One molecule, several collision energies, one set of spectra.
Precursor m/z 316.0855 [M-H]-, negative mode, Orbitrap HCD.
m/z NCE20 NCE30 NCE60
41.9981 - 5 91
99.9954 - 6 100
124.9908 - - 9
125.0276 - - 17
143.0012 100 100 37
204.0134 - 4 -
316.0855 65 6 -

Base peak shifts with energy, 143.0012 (C5H4ClN2O-) first, then 99.9954 (C4H3ClN-) at the top of the ramp.
- Annotated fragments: 143.0012 C5H4ClN2O-, 125.0276 C9H3N-, 99.9954 C4H3ClN-, 41.9981 CNO-
- Which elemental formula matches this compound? C16H16ClN3O2
- Putative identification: rac-4-chloro-N-[(2R,3S)-6-oxo-2-phenylpiperidin-3-yl]-1H-pyrrole-2-carboxamide
- Structure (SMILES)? O=C1CCC(NC(=O)c2cc(Cl)c[nH]2)C(c2ccccc2)N1
